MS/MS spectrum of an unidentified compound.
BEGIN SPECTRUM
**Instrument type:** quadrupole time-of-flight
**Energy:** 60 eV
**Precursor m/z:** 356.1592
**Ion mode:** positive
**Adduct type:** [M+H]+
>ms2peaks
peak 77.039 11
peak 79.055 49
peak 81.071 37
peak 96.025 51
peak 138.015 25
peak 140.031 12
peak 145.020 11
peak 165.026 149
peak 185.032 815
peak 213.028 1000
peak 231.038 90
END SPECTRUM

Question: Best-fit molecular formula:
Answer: C17H20F3N3O2
Question: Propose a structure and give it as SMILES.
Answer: CCOC1(C)CCN(C(=O)c2cccn3cc(C(F)(F)F)nc23)CC1
